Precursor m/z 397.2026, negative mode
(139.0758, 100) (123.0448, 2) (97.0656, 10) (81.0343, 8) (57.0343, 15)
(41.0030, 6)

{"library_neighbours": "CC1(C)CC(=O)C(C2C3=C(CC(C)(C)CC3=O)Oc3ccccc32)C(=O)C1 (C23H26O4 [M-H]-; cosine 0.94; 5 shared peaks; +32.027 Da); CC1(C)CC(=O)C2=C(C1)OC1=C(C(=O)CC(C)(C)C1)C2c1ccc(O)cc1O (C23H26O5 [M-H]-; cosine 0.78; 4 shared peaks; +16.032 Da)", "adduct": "[M-H]-", "neutral_mass": "398.2093", "formula": "C24H30O5", "fragments": "97.0656 C6H9O-, 81.0343 C5H5O-, 57.0343 C3H5O-, 41.0030 C2HO-", "smiles": "COc1ccccc1C1C2=C(CC(C)(C)CC2=O)OC2(O)CC(C)(C)CC(=O)C12", "instrument": "Orbitrap ID-X, MSn scans merged into one pseudo-MS2", "collision_energy": "NCE 15/20/40/60 merged"}
